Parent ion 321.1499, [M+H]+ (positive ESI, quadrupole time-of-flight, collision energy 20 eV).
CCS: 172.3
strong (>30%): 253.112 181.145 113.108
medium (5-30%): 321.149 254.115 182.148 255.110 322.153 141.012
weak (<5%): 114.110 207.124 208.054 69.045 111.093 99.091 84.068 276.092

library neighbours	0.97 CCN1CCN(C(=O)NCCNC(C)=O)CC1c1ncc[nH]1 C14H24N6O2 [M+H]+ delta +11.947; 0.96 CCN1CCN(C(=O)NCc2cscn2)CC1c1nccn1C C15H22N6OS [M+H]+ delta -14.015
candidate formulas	C8H19F3N6O4 (+2.0 ppm), C14H20N6OS (+2.2 ppm), C12H22FN4O3P (+4.0 ppm), C18H24O3S (-6.2 ppm); 42 CHNOPSFCl formulas within 10 ppm
formula	C14H20N6OS
rdbe	8
groups	tertiary amine, urea, piperazine, imidazole, thiazole
name	4-ethyl-3-(1H-imidazol-2-yl)-N-[(1,3-thiazol-4-yl)methyl]piperazine-1-carboxamide
smiles	N(Cc1cscn1)C(=O)N1CCN(CC)C(c2ncc[nH]2)C1
